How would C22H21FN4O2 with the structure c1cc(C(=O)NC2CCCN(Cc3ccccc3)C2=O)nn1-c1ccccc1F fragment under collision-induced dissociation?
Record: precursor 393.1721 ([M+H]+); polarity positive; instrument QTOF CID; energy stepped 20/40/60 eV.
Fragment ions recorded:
| m/z | RA | label |
| ---: | ---: | ---: |
| 91.0550 | 100 |  |
| 134.0406 | 15 |  |
| 160.1125 | 18 | C11H14N+ |
| 188.1073 | 7 | C12H14NO+ |
| 189.0462 | 78 | C10H6FN2O+ |
| 279.0935 | 6 |  |
| 375.1623 | 36 | C22H20FN4O+ |
| 393.1731 | 96 | C22H22FN4O2+ |
CCS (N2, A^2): 199.1
